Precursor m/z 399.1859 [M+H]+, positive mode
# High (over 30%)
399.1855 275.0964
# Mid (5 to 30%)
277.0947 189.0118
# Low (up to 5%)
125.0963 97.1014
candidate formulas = C21H23F5N2 (+1.2 ppm), C21H26N4O2S (+2.5 ppm), C22H29ClF2O2 (-9.5 ppm); 103 CHNOPSFCl formulas within 10 ppm
formula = C21H26N4O2S
fragments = 275.0964 C13H15N4OS+, 189.0118 C9H5N2OS+
smiles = O=C(CC1CCCCC1)N1CCN(C(=O)c2cnc(-c3ccccn3)s2)CC1
instrument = Bruker timsTOF Pro 2
collision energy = 20 eV
ccs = 203.8
